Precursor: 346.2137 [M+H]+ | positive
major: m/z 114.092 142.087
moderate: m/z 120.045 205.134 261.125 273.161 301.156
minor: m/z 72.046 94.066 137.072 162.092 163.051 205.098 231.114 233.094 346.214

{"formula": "C19H27N3O3", "smiles": "CCNC(=O)CCCC(=O)Nc1ccc(C(=O)NC2CCCC2)cc1", "name": "N'-[4-(cyclopentylcarbamoyl)phenyl]-N-ethylpentanediamide", "instrument": "Bruker timsTOF Pro 2", "collision_energy": "20/40/60 eV combined", "ccs": "202.0"}
